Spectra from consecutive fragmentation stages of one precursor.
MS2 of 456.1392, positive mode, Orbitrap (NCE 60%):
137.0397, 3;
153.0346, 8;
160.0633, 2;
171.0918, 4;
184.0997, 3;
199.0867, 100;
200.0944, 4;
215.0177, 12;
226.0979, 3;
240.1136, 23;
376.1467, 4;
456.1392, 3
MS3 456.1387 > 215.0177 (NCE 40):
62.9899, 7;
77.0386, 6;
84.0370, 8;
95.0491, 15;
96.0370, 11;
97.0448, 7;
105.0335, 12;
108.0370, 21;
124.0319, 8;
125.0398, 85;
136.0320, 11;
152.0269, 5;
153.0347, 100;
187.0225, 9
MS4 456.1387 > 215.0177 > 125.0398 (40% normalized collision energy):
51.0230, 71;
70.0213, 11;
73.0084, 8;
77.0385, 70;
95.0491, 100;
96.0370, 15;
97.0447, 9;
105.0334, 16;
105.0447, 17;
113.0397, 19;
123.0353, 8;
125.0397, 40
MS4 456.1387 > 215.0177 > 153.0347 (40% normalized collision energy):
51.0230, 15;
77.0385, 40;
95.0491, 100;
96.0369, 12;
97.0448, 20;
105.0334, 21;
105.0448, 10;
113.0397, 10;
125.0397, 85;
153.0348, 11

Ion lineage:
C23H23FN3O4S+ -(C14H15N3O)-> C9H8FO3S+ -(CH2OS)-> C8H6FO2+
adduct: [M+H]+
formula: C23H22FN3O4S
smiles: Cc1c(C(=O)N2CCOc3ccc(-c4ccc(N)nc4)cc3C2)ccc(S(C)(=O)=O)c1F
